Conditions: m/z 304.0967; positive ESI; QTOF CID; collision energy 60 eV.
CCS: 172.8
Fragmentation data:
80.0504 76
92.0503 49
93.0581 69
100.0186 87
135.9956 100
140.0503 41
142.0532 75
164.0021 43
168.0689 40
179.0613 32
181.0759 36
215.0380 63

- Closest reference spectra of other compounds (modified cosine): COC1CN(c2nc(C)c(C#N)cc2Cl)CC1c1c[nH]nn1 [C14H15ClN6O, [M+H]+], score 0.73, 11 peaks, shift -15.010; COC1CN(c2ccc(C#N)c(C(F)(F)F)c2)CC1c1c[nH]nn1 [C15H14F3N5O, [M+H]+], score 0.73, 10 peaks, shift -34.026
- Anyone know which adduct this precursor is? [M+H]+
- Which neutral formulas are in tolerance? C11H15ClFN5O2 (-1.3 ppm), C14H14ClN5O (+2.4 ppm), C13H19Cl2N3O (-3.6 ppm), C12H18NO6P (+7.4 ppm), C8H19Cl2N5O3 (+9.7 ppm); 53 CHNOPSFCl formulas within 10 ppm
- Molecular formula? C14H14ClN5O
- Fragment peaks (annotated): 215.0380 C12H8ClN2+; 181.0759 C12H9N2+; 168.0689 C11H8N2+; 142.0532 C9H6N2+; 135.9956 C7H3ClN+; 100.0186 C7H2N+; 80.0504 C5H6N+
- Functional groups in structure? methoxy, aniline nitrogen, nitrile, benzene ring, pyrrolidine, aryl chloride
- Annotated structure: COC1CN(c2ccc(C#N)c(Cl)c2)CC1c1c[nH]nn1
